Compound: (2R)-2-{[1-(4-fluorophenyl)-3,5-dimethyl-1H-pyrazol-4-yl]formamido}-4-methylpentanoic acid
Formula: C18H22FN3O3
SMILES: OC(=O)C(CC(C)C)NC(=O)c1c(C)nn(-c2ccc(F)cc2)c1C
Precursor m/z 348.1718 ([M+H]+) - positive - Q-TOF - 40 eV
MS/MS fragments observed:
217.078 -> 1.00 <C12H10FN2O+>
302.167 -> 0.60 <C17H21FN3O+>
191.099 -> 0.47 <C11H12FN2+>
189.083 -> 0.18 <C11H10FN2+>
348.172 -> 0.13 <C18H23FN3O3+>
151.067 -> 0.09
175.067 -> 0.09 <C10H8FN2+>
190.067 -> 0.08
CCS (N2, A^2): 188.6
